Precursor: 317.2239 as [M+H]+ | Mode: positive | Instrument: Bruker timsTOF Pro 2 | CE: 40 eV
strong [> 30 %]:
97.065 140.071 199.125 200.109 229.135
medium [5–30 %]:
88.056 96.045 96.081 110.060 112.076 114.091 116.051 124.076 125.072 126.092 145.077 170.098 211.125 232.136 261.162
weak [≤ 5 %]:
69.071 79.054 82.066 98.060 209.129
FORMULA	C16H29FN2O3
GROUPS	amide, alcohol, methoxy, tertiary amine, piperidine, pyrrolidine
SMILES	COC1(CO)CCN(C(=O)C2(F)CCN(C(C)(C)C)C2)CC1
